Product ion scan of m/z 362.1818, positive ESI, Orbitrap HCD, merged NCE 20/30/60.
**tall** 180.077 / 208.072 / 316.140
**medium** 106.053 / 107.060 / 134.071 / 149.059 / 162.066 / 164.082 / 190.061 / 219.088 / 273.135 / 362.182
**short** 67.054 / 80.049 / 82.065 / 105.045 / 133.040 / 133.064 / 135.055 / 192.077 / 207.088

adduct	[M+H]+
neutral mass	361.1750
candidate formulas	C17H23N5O4 (-1.3 ppm), C11H24N9O3P (+1.5 ppm), C12H23F4N5O3 (+2.3 ppm), C16H27NO8 (+2.4 ppm), C16H26F2N3O2P (+4.0 ppm); 26 CHNOPSFCl formulas within 5 ppm
formula	C17H23N5O4
fragments	316.140 C15H18N5O3+; 219.088 C10H11N4O2+; 164.082 C8H10N3O+; 134.071 C7H8N3+; 107.060 C6H7N2+
neutral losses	C2H6O (ethanol) to 316.140
smiles	CCOC(=O)NC1CCN(C(=O)c2cc(C)nc3c2c(=O)[nH]n3C)CC1
